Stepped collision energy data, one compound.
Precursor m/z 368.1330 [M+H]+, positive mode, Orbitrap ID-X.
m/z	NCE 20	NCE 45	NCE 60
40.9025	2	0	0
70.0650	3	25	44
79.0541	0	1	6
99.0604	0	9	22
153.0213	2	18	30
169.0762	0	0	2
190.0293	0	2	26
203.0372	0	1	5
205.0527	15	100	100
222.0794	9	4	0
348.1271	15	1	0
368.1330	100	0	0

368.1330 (C18H21ClF2N3O+) rules the low-energy spectrum, and 205.0527 (C11H10ClN2+) rules the high-energy one.
Fragments: 348.1271 C18H20ClFN3O+; 205.0527 C11H10ClN2+; 153.0213 C7H6ClN2+; 99.0604 C6H8F+; 70.0650 C4H8N+
Formula: C18H20ClF2N3O
Smiles: O=C(C1CCC(F)(F)CC1)N1CCCC1c1nc2ccc(Cl)cc2[nH]1
